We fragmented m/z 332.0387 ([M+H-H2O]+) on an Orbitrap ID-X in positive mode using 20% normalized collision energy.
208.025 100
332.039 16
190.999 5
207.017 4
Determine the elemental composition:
C14H14F3NO2S2
Compound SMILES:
O=C(CCC(F)(F)F)NCC(O)c1ccc(-c2ccsc2)s1
